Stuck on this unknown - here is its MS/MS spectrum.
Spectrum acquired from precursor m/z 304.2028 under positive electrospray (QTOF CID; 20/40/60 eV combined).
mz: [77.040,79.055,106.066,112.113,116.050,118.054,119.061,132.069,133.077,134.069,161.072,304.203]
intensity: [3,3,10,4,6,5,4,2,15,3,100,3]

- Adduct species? [M+H]+
- What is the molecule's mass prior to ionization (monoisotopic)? 303.1947
- Fragment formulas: 161.072 C9H9N2O+; 133.077 C8H9N2+; 119.061 C7H7N2+; 118.054 C7H6N2+; 112.113 C7H14N+; 106.066 C7H8N+; 79.055 C6H7+
- The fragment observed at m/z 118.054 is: C7H6N2+
- Proposed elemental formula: C17H25N3O2
- Notes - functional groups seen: methoxy; secondary amine; furan; pyrazole
- Canonical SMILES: COC1(CNCc2c[nH]nc2-c2ccc(C)o2)CCCCC1
